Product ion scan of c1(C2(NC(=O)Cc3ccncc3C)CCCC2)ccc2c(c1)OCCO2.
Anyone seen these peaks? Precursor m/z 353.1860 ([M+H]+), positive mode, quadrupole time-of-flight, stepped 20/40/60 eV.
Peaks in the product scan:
[
107.0732; I=15 [C7H9N+]
108.0811; I=40 [C7H10N+]
134.0604; I=34 [C8H8NO+]
149.0602; I=76 [C9H9O2+]
151.0871; I=44 [C8H11N2O+]
162.0679; I=5 [C10H10O2+]
203.1071; I=52 [C13H15O2+]
353.1867; I=100 [C21H25N2O3+]
]
Ion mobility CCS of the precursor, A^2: 191.0
